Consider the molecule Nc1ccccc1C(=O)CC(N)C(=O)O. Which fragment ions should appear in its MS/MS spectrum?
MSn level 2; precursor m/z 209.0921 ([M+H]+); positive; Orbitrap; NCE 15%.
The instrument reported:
mz,intensity
94.0653,100
120.0446,13
136.0760,42
146.0604,45
150.0553,27
163.0869,15
174.0554,20
192.0660,90
